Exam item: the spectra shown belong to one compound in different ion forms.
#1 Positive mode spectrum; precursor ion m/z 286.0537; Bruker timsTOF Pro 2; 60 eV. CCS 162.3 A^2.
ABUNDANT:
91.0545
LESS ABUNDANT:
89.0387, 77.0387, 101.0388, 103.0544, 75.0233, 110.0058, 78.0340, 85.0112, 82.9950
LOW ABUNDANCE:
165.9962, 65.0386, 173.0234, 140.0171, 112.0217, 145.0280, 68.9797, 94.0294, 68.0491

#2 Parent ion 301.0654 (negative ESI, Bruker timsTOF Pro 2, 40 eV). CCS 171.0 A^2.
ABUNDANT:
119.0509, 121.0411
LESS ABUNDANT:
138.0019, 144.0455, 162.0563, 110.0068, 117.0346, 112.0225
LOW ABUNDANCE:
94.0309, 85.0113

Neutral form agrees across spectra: 302.0730 from 286.0537 as [M+H-NH3]+; 302.0727 from 301.0654 as [M-H]-.
1. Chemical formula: C15H14N2O3S
2. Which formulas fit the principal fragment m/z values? from the [M+H-NH3]+ precursor, 103.0544 C8H7+, 101.0388 C8H5+, 91.0545 C7H7+, 89.0387 C7H5+, 77.0387 C6H5+
3. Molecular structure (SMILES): Cc1cc(C(N)=O)c(NC(=O)C2Cc3ccccc3O2)s1
